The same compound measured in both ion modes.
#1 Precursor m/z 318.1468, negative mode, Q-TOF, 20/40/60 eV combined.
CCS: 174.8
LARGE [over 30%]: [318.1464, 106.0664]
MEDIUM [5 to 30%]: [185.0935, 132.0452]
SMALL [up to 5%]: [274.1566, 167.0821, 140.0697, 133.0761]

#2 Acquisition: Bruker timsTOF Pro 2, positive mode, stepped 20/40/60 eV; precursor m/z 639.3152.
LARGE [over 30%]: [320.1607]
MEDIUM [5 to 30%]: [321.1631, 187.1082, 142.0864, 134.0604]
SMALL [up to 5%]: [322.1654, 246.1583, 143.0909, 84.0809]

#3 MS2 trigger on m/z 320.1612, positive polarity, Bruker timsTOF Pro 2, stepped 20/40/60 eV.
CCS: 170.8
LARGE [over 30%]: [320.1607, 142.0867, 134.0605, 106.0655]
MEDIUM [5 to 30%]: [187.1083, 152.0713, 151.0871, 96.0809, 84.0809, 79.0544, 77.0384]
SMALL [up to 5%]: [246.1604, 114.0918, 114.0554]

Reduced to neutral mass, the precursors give 319.1541 from 318.1468 as [M-H]-, 319.1540 from 639.3152 as [2M+H]+, 319.1539 from 320.1612 as [M+H]+.
Which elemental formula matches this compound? C16H21N3O4
What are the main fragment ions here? from the [M-H]- precursor, 274.1566 C15H20N3O2-, 185.0935 C8H13N2O3-, 167.0821 C8H11N2O2-, 132.0452 C8H6NO-, 106.0664 C7H8N-
Any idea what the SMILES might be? Cc1ccncc1CC(=O)NC1CCCCN(CC(=O)O)C1=O
What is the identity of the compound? 2-{3-[2-(4-methylpyridin-3-yl)acetamido]-2-oxoazepan-1-yl}acetic acid
